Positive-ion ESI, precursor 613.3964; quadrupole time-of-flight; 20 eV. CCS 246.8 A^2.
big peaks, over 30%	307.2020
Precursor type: [2M+H]+. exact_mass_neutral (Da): 306.1943. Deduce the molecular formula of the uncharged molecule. C17H26N2O3. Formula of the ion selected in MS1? C34H53N4O6+.
